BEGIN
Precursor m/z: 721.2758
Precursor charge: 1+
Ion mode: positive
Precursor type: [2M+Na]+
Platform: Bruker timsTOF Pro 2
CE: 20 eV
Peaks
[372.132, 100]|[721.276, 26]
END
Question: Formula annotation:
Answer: C20H19N3O3
